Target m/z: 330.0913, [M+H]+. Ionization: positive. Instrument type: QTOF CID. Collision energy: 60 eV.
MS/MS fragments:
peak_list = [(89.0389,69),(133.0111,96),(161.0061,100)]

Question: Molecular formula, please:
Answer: C16H15N3O3S
Question: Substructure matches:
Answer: amide; benzene ring; morpholine; thiophene
Question: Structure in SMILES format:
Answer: Cc1nnc(C2COCCN2C(=O)c2csc3ccccc23)o1
Question: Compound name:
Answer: 4-(1-benzothiophene-3-carbonyl)-3-(5-methyl-1,3,4-oxadiazol-2-yl)morpholine
